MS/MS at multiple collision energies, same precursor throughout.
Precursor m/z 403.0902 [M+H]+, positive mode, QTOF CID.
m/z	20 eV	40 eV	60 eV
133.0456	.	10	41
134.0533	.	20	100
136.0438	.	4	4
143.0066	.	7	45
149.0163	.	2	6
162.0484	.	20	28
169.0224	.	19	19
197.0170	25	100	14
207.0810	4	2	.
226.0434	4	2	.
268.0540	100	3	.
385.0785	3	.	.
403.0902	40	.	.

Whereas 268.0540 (C13H12ClFNO2+) is the most intense fragment under gentle conditions, 134.0533 (C9H7F+) prevails under harsh ones.
1. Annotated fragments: 268.0540 C13H12ClFNO2+, 134.0533 C9H7F+, 133.0456 C9H6F+
2. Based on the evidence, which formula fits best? C17H20ClFN2O4S
3. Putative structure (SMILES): O=C(CCNC(=O)C1CC1c1c(F)cccc1Cl)NC1CCS(=O)(=O)C1
